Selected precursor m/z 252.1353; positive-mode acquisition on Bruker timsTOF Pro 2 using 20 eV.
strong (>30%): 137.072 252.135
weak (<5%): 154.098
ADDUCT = [M+H]+
FORMULA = C12H17N3O3
RDBE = 6
GROUPS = amide; pyrazole
SMILES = O=C(NCc1cc2n(n1)CCCO2)C1CCOC1
